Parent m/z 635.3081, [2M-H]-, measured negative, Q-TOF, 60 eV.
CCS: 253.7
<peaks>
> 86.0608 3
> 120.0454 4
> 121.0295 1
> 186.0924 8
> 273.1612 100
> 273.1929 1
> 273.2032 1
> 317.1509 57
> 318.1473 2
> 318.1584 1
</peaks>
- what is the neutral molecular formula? C17H22N2O4
- Which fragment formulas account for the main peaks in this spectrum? 317.1509 C17H21N2O4-; 273.1612 C16H21N2O2-; 186.0924 C12H12NO-
- DBE: 8
- Inferred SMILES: CC1CN(C(=O)c2cccc(C(=O)O)c2)CC1N1CCOCC1
